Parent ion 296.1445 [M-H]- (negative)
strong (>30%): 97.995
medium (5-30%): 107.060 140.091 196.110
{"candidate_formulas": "C11H24FN3O3S (-1.6 ppm), C14H23N3O2S (+2.3 ppm), C11H22ClF2N5 (-4.7 ppm), C16H21F2NO2 (-7.6 ppm), C9H21F2N7S (-9.9 ppm); 21 CHNOPSFCl formulas within 10 ppm", "formula": "C14H23N3O2S", "smiles": "CC1CN(C(=O)Nc2ncc(C(C)C)s2)CC(C)(C)O1", "instrument": "Bruker timsTOF Pro 2", "collision_energy": "60 eV", "ccs": "180.4"}
